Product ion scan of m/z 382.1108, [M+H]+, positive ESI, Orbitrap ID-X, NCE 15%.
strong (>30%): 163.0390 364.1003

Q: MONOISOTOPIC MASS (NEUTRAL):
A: 381.1035
Q: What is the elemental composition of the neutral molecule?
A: C21H19NO4S
Q: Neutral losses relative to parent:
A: H2O (water) to 364.1003
Q: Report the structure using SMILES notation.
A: N(CC(O)c1ccc(-c2cccs2)cc1)C(=O)c1cccc2c1OCCO2
